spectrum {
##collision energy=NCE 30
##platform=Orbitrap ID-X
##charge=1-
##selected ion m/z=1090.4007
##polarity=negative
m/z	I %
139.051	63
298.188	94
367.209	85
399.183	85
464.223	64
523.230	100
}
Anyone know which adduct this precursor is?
[M+Cl]-
Molecular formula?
C46H65N13O12S2
Which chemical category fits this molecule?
Amino acids, peptides, and analogues
Structure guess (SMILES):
NCCCCC(NC(=O)C1CCCN1C(=O)C1CSSCC(N)C(=O)NC(Cc2ccc(O)cc2)C(=O)NC(Cc2ccccc2)C(=O)NC(CCC(N)=O)C(=O)NC(CC(N)=O)C(=O)N1)C(=O)NCC(N)=O
What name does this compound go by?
Lypressin
